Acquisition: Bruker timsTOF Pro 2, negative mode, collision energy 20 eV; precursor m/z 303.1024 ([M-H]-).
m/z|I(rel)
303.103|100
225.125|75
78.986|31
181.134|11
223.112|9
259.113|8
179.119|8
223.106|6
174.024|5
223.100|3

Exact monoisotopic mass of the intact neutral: 304.1093. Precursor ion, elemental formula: C12H19N2O5S-. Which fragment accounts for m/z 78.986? CH3O2S-. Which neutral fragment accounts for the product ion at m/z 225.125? CH2O2S. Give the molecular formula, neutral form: C12H20N2O5S. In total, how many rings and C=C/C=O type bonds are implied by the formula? 4. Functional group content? carboxylic acid, amide, sulfonamide, piperidine, pyrrolidine. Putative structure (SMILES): CS(=O)(=O)N1CCCC1C(=O)N1CCCC(C(=O)O)C1.
